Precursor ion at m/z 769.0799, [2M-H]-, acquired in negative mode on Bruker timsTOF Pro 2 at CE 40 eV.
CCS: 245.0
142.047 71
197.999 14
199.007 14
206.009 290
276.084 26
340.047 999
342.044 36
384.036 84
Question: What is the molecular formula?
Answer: C16H13F2NO6S
Question: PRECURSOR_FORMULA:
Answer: C32H25F4N2O12S2-
Question: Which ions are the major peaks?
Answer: 384.036 C16H12F2NO6S-, 206.009 C7H6F2NO2S-, 142.047 C7H6F2N-
Question: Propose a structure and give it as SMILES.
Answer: CN(c1ccc(F)c(F)c1)S(=O)(=O)c1cc2c(c(C(=O)O)c1)OCCO2
